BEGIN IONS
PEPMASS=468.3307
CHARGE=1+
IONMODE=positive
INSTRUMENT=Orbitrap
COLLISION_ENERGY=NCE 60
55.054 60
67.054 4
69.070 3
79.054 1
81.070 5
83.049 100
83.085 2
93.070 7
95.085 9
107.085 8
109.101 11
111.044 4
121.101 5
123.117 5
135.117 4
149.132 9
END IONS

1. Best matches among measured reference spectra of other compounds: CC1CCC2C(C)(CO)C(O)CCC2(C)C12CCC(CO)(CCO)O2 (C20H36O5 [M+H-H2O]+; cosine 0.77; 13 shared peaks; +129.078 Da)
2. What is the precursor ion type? [M+NH4]+
3. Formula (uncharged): C26H42O6
4. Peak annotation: 149.132 C11H17+; 109.101 C8H13+; 95.085 C7H11+; 83.049 C5H7O+; 55.054 C4H7+
5. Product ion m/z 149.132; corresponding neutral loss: C15H29NO6
6. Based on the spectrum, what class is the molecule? Sesquiterpenoids
7. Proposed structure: CC12CCCC(=C)C1CC(C(C)(C)OC1OC(C)C(O)C(O)C1OC(=O)C(C)=CC)CC2
